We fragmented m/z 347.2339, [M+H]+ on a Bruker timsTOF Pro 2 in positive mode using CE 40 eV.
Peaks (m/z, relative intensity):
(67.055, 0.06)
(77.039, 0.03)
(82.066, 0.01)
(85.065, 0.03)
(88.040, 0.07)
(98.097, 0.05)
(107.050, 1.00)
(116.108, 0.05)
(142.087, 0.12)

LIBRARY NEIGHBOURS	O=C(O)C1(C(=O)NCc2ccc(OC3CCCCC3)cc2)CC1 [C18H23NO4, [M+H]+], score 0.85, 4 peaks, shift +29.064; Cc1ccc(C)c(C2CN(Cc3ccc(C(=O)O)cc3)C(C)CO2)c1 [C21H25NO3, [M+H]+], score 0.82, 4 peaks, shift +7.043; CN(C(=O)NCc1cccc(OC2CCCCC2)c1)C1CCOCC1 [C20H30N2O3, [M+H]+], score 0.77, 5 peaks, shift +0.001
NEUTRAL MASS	346.2256
FORMULA	C20H30N2O3
PRECURSOR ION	C20H31N2O3+
RDBE	7
SMILES	C(NC(=O)N(C)CC1CC(O)C1)c1ccc(OC2CCCCC2)cc1
